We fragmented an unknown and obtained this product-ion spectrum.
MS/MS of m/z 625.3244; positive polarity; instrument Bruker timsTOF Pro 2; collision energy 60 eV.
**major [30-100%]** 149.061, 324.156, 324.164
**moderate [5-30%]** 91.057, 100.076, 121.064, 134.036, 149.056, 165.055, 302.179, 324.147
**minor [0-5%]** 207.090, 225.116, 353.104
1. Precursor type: [2M+Na]+
2. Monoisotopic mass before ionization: 301.1678
3. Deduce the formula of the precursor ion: C36H46N2NaO6+
4. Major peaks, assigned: 324.156 C18H23NNaO3+; 149.061 C9H9O2+; 134.036 C8H6O2+; 121.064 C8H9O+; 100.076 C5H10NO+
5. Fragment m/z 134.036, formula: C8H6O2+
6. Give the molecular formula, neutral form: C18H23NO3
7. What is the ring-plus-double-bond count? 8
8. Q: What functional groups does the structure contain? ester, amide, methoxy, benzene ring
9. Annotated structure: COC(=O)c1ccc(CNC(=O)CC2CC3CCC2C3)cc1
